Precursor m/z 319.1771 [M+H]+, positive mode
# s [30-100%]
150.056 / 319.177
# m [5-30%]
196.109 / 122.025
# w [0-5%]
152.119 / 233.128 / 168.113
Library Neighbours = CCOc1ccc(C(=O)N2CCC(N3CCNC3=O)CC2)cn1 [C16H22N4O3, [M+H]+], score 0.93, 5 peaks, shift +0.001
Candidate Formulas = C16H22N4O3 (+2.0 ppm), C10H24F2N4O5 (-5.2 ppm), C16H25ClF2N2 (+7.5 ppm); 23 CHNOPSFCl formulas within 10 ppm
Formula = C16H22N4O3
Fragments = 196.109 C9H14N3O2+; 152.119 C8H14N3+; 150.056 C8H8NO2+; 122.025 C6H4NO2+
Smiles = CCOc1ccc(C(=O)N2CCCC(N3CCNC3=O)C2)cn1
Instrument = Bruker timsTOF Pro 2
Collision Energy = 20 eV
Ccs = 174.8
